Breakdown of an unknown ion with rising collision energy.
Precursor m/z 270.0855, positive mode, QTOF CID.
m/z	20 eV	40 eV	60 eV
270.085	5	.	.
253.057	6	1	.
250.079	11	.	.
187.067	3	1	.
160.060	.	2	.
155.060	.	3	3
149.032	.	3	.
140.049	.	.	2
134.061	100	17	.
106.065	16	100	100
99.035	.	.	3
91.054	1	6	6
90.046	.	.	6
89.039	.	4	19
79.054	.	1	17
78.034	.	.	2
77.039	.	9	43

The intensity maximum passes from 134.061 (C8H8NO+) at low energy to 106.065 (C7H8N+) at high energy.
Adduct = [M+H]+
Fragments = 250.079 C12H10F2N3O+; 134.061 C8H8NO+; 106.065 C7H8N+; 89.039 C7H5+; 79.054 C6H7+; 77.039 C6H5+
Formula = C12H10F3N3O
Smiles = NC(=O)c1ccc(Cn2ccc(C(F)(F)F)n2)cc1
